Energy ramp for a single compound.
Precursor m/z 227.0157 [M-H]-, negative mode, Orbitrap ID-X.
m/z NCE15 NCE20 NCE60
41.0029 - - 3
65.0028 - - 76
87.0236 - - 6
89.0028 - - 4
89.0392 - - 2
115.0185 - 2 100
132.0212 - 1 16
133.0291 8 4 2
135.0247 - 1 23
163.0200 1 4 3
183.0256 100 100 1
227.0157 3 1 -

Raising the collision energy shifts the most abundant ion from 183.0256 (C9H5F2O2-) to 115.0185 (C8H3O-).
What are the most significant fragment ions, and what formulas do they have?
183.0256 C9H5F2O2-; 135.0247 C8H4FO-; 132.0212 C8H4O2-; 115.0185 C8H3O-
Chemical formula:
C10H6F2O4
Give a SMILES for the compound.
O=C(O)c1cc2ccc(OC(F)F)cc2o1
